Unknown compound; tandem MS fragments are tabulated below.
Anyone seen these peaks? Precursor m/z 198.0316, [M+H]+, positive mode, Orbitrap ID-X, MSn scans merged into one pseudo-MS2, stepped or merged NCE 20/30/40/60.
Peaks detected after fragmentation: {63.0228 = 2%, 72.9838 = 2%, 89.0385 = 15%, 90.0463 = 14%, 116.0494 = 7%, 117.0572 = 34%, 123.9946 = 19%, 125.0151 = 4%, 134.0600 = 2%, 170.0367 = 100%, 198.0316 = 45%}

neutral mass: 197.0244
precursor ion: C9H9ClNO2+
fragments: 170.0367 C8H9ClNO+, 123.9946 C6H3ClN+, 117.0572 C8H7N+, 116.0494 C8H6N+
neutral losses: CO (carbon monoxide) to 170.0367
formula: C9H8ClNO2
rdbe: 6
groups: carboxylic acid; pyridine; aryl chloride
smiles: O=C(O)c1cc(C2CC2)c(Cl)cn1
